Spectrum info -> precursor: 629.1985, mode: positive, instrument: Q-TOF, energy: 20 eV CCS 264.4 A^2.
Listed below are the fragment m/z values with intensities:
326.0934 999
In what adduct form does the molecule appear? [2M+Na]+
Which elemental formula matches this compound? C15H17N3O2S
Calculate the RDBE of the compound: 9
